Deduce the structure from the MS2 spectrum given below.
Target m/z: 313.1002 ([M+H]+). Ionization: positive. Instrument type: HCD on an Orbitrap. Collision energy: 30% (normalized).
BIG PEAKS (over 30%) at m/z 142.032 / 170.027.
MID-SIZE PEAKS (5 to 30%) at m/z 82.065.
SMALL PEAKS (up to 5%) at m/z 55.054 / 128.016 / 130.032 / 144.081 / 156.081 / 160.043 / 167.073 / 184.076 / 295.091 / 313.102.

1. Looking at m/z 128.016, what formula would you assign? C5H6NOS+
2. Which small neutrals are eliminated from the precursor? H2O (water) to 295.091
3. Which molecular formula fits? C17H16N2O2S
4. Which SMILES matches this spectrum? Cc1nc(SCC(=O)Nc2cccc3ccccc23)oc1C
5. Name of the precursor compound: 2-[(4,5-dimethyl-1,3-oxazol-2-yl)sulfanyl]-N-(1-naphthyl)acetamide
